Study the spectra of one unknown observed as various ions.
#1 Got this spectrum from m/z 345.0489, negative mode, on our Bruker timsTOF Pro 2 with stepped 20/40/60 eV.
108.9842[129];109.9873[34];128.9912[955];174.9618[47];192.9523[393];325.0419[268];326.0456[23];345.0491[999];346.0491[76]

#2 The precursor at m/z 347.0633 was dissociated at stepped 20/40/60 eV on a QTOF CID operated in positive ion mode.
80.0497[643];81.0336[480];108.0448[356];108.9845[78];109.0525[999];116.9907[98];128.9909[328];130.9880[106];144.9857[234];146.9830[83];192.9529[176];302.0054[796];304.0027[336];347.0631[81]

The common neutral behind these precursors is 346.0562 from 345.0489 as [M-H]-, 346.0560 from 347.0633 as [M+H]+.
FORMULA	C14H16ClFN2O3S
FRAGMENTS	from the [M-H]- precursor, 325.0419 C14H14ClN2O3S-; 128.9912 C6H3ClF-; 108.9842 C6H2Cl-
SMILES	CN(C)C(CNS(=O)(=O)c1ccc(Cl)cc1F)c1ccco1
